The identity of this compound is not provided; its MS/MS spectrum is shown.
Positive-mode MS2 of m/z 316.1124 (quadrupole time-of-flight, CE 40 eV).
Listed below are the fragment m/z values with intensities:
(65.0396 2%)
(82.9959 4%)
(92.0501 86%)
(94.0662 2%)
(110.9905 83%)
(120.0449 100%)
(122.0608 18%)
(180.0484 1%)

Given [M+H]+, one obtains M = 316.1124 - 1.0073 = 315.1051 Da.
Mass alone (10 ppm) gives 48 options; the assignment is C16H17N3O2S, error +3.1 ppm, RDBE 10.
Interpretation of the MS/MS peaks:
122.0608 C7H8NO+, loss of C9H10N2OS
120.0449 C7H6NO+, loss of C9H12N2OS
110.9905 C5H3OS+, loss of C11H15N3O
92.0501 C6H6N+, loss of C10H12N2O2S
82.9959 C4H3S+, loss of C12H15N3O2
These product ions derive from Cc1ncccc1C(=O)N1CCN(C(=O)c2ccsc2)CC1, molecular formula C16H17N3O2S.
